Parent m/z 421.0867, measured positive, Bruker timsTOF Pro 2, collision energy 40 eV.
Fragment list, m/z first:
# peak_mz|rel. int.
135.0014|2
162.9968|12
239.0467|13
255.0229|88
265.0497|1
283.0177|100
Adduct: [M+H]+
Precursor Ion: C22H17N2O5S+
Formula: C22H16N2O5S
Rdbe: 16
Smiles: CCOc1cc(C2c3c(oc4ccccc4c3=O)C(=O)N2c2nccs2)ccc1O
